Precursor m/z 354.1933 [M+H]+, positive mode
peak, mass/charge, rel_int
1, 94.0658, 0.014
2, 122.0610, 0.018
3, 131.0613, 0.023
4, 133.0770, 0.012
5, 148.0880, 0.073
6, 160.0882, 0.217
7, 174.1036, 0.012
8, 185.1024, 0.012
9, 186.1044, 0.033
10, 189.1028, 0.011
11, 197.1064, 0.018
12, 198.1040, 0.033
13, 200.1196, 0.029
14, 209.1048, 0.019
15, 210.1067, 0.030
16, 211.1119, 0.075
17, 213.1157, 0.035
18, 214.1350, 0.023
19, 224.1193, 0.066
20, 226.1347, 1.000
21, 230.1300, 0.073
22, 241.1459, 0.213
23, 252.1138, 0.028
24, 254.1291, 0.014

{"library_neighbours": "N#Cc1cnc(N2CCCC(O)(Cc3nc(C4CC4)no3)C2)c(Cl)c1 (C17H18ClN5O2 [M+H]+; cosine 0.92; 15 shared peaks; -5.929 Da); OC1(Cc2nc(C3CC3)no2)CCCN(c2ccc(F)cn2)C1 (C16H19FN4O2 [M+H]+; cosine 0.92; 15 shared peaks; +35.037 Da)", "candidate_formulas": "C14H26F3N5S (-0.2 ppm), C19H23N5O2 (+2.4 ppm), C11H27N7O4S (+4.2 ppm); 33 CHNOPSFCl formulas within 10 ppm", "formula": "C19H23N5O2", "rdbe": "11", "smiles": "Cc1cc(C)c(C#N)c(N2CCCC(O)(Cc3nc(C4CC4)no3)C2)n1", "instrument": "Bruker timsTOF Pro 2", "collision_energy": "40 eV", "ccs": "188.6"}
